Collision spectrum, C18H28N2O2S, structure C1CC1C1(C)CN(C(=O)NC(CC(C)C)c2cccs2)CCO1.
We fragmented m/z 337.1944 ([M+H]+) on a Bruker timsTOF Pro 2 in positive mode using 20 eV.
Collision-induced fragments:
m/z: 97.0111 Int.: 1.00 C5H5S+
m/z: 100.0764 Int.: 0.03 C5H10NO+
m/z: 142.1231 Int.: 0.45 C8H16NO+
m/z: 153.0737 Int.: 0.51 C9H13S+
m/z: 166.1596 Int.: 0.03
m/z: 167.1184 Int.: 0.03 C9H15N2O+
m/z: 168.1025 Int.: 0.28 C9H14NO2+
m/z: 185.1291 Int.: 0.65 C9H17N2O2+
m/z: 253.1914 Int.: 0.54 C14H25N2O2+
m/z: 337.1942 Int.: 0.20 C18H29N2O2S+
